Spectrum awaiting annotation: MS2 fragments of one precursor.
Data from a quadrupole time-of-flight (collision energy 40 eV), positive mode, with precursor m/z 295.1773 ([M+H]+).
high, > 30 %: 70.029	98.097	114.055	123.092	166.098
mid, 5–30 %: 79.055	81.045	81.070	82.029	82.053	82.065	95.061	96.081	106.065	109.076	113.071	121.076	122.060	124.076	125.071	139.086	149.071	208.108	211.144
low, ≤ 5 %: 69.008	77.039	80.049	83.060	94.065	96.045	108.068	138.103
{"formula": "C14H22N4O3", "groups": "urea; morpholine", "smiles": "Cc1nc(C2CCCCCN2C(=O)N2CCOCC2)no1"}
